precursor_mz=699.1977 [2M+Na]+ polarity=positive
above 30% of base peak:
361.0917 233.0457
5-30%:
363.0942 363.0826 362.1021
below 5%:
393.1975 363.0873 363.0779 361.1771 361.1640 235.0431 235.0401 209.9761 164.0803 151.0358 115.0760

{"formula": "C16H19ClN2O4", "groups": "carboxylic acid; amide; lactam; benzene ring; piperazine; aryl chloride", "smiles": "CC(C)(CC(=O)N1CCNC(=O)C1c1ccccc1Cl)C(=O)O", "name": "4-[2-(2-chlorophenyl)-3-oxopiperazin-1-yl]-2,2-dimethyl-4-oxobutanoic acid", "instrument": "Bruker timsTOF Pro 2", "collision_energy": "20/40/60 eV combined", "ccs": "248.8"}
